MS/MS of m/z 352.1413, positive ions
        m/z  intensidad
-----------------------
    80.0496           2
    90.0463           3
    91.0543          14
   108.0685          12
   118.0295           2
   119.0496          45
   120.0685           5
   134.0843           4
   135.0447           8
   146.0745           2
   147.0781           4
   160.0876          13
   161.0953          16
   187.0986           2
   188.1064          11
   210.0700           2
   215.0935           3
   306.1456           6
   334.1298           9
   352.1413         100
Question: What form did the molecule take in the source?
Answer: [M+H]+
Question: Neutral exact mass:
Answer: 351.1331
Question: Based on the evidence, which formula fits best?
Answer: C18H17N5O3
Question: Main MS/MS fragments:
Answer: 160.0876 C9H10N3+; 119.0496 C8H7O+; 91.0543 C7H7+
Question: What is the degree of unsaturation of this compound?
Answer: 13
Question: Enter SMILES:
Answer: c1(-n2nc(C)cc2C)ccc(NC(=O)c2ccc(C)c([N+](=O)[O-])c2)cn1
Question: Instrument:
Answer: Bruker timsTOF Pro 2
Question: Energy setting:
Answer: stepped 20/40/60 eV
Question: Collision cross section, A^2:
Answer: 193.2
